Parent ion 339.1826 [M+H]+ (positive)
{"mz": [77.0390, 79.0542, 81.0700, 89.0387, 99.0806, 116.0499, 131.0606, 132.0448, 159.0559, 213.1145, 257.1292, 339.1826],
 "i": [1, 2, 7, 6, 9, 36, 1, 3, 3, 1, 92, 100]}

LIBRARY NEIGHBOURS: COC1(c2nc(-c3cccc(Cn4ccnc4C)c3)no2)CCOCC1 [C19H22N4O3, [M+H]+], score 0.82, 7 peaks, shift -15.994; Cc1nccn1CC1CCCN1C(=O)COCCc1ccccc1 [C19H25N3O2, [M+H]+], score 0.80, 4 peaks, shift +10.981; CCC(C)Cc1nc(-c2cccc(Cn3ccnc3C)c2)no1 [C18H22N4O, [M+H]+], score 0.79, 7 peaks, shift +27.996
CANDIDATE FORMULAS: C11H24ClFN8O (+2.2 ppm), C19H22N4O2 (+3.1 ppm), C11H27ClN8S (-4.3 ppm); 36 CHNOPSFCl formulas within 10 ppm
FORMULA: C19H22N4O2
SMILES: Cc1nccn1Cc1cccc(-c2noc(C3CC(C)CCO3)n2)c1
INSTRUMENT: Bruker timsTOF Pro 2
COLLISION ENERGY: 20/40/60 eV combined
CCS: 194.8
